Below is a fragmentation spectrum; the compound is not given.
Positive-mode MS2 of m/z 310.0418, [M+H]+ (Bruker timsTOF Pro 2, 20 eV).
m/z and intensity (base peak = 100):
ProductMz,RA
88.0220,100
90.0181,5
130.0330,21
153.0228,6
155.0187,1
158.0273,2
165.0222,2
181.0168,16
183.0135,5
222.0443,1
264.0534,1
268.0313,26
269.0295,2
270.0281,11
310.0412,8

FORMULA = C13H12ClN3O2S
GROUPS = amide; thioether; benzene ring; aryl chloride
SMILES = CC(=O)N1CSCC1c1nc(-c2cccc(Cl)c2)no1
NAME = 1-{4-[3-(3-chlorophenyl)-1,2,4-oxadiazol-5-yl]-1,3-thiazolidin-3-yl}ethan-1-one
